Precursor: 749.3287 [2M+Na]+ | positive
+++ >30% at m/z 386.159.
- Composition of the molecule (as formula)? C20H21N5O2
- For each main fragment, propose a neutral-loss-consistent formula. 386.159 C20H21N5NaO2+
- Which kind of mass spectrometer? Bruker timsTOF Pro 2
- Which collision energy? 20 eV
- Collision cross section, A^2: 265.3
